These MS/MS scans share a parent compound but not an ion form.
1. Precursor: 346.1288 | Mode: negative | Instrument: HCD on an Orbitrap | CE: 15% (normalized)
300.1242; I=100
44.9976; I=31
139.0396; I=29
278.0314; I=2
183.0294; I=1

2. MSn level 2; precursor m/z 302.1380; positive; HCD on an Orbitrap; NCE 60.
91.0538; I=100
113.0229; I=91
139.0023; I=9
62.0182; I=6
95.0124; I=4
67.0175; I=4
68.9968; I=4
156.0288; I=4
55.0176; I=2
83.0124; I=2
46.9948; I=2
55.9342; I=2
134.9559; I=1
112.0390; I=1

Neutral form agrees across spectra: 301.1306 from 346.1288 as [M+HCOO]-, 301.1307 from 302.1380 as [M+H]+.
- Give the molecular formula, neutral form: C17H19NO4
- Main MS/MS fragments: from the [M+HCOO]- precursor, 300.1242 C17H18NO4-, 139.0396 C7H7O3-
- Compound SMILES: CCOc1coc(C(=O)NCCCc2ccccc2)cc1=O
